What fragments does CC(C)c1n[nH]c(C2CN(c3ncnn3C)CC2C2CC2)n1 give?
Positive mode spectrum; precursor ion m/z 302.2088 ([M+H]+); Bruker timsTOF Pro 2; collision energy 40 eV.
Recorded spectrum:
**HIGH [30-100%]** 111.0673, 112.0876, 138.1035, 150.1034, 191.1295, 192.1503, 204.1501
Ion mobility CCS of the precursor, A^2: 170.9
